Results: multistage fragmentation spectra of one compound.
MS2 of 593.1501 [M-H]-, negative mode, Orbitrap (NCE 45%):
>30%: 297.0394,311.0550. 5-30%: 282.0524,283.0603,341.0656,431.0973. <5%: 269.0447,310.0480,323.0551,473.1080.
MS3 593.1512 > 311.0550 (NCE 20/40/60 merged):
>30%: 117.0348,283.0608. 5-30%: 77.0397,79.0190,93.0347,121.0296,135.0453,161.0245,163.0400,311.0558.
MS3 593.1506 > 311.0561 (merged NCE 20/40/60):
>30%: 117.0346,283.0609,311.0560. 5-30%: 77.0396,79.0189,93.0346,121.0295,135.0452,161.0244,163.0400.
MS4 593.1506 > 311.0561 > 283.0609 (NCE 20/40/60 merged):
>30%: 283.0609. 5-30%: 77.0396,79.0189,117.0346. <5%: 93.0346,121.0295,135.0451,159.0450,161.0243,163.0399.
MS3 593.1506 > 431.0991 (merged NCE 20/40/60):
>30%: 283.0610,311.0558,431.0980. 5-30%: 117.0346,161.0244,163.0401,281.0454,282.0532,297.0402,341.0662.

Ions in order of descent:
C27H29O15- -(C10H18O9)-> C17H11O6- -(CO)-> C16H11O5-
C27H29O15- -(C6H10O5)-> C21H19O10-
Question: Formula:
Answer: C27H30O15
Question: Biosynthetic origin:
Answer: Shikimates and Phenylpropanoids; Flavonoids; Flavones
Question: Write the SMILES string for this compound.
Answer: O=c1cc(-c2ccc(O)cc2)oc2cc(OC3OC(CO)C(O)C(O)C3O)c(C3OC(CO)C(O)C(O)C3O)c(O)c12
Question: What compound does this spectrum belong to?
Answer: Saponarin
